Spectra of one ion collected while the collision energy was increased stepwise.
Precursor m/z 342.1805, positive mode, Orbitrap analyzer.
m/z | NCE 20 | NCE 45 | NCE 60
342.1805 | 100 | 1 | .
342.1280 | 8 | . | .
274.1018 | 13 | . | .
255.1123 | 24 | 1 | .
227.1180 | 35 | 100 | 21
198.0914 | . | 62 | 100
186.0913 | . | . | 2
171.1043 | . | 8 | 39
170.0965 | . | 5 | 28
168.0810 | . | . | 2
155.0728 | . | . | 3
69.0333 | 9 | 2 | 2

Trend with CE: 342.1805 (C19H24N3O3+) dominant early, 198.0914 (C13H12NO+) dominant late.
Adduct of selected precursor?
[M+H]+
Note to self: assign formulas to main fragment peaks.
255.1123 C15H15N2O2+, 227.1180 C14H15N2O+, 198.0914 C13H12NO+, 171.1043 C12H13N+, 170.0965 C12H12N+
State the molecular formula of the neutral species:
C19H23N3O3
What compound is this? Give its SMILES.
c12ccccc1nc(CC)c(C)c2C(=O)NCC(=O)N1CCOCC1
